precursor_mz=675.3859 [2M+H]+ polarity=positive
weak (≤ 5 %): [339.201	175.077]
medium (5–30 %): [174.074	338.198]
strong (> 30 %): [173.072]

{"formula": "C19H23N5O", "fragments": "338.198 C19H24N5O+; 173.072 C10H9N2O+", "smiles": "Cc1cc(C2CCCN(C(=O)c3ccc4c(c3)nc(C)n4C)C2)n[nH]1", "name": "1,2-dimethyl-5-[3-(5-methyl-1H-pyrazol-3-yl)piperidine-1-carbonyl]-1H-1,3-benzodiazole", "instrument": "Bruker timsTOF Pro 2", "collision_energy": "60 eV", "ccs": "252.6"}
